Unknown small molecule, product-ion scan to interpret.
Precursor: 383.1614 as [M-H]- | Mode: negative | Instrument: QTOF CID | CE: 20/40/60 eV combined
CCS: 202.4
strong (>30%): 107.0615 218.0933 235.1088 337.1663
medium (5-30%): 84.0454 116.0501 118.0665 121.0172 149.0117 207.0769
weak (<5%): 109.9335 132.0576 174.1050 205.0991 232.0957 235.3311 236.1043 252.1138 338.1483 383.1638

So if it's [M-H]-, the molecule itself is 383.1614 + 1.0073 = 384.1687 Da.
10 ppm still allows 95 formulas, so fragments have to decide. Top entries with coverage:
C21H24N2O5 +0.4 ppm, 99%
C14H24N8O3S -1.4 ppm, 99%
C18H25FN2O6 -2.6 ppm, 99%
C16H25ClN6O3 +2.6 ppm, 99%
Parsimony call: C21H24N2O5 (+0.4 ppm, RDBE 11) beats C14H24N8O3S, which covers the fragments equally but needs more heteroatom kinds.
Fragments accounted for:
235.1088 C12H15N2O3-, loss of C9H8O2
218.0933 C13H14O3-, loss of C8H9N2O2
207.0769 C10H11N2O3-, loss of C11H12O2
149.0117 C7H3NO3-, loss of C14H20NO2
121.0172 C6H3NO2-, loss of C15H20NO3
118.0665 C8H8N-, loss of C13H15NO5
116.0501 C8H6N-, loss of C13H17NO5
Give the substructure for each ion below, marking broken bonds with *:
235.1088 *N(CC)CC(=O)Nc1ccc2c(c1)OCCO2
207.0769 *N(*)CC(=O)Nc1ccc2c(c1)OCCO2
Candidate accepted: CCN(CC(=O)Nc1ccc2c(c1)OCCO2)C(=O)Cc1ccc(OC)cc1, C21H24N2O5.
